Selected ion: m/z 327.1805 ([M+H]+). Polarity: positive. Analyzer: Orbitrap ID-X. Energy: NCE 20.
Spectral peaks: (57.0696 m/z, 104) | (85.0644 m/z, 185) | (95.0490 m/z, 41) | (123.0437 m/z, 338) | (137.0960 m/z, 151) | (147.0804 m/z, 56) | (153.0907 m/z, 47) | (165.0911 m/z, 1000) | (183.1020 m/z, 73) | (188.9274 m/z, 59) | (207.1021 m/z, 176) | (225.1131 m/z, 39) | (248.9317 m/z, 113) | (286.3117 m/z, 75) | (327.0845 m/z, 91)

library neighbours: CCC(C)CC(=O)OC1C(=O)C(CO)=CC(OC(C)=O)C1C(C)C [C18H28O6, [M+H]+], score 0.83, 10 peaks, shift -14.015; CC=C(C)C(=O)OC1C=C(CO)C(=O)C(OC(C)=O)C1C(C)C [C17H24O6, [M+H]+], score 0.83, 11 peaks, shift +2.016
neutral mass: 326.1729
candidate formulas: C17H26O6 (+0.9 ppm), C10H26N6O4S (-1.2 ppm), C9H24FN8O2P (-3.6 ppm); 16 CHNOPSFCl formulas within 5 ppm
formula: C17H26O6
fragments: 207.1021 C12H15O3+, 183.1020 C10H15O3+, 165.0911 C10H13O2+, 147.0804 C10H11O+, 137.0960 C9H13O+, 123.0437 C7H7O2+, 85.0644 C5H9O+, 57.0696 C4H9+
diagnostic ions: 57.0696 = butyl cation
class: Monoterpenoids
smiles: CC(=O)OC1C=C(CO)C(=O)C(OC(=O)CC(C)C)C1C(C)C
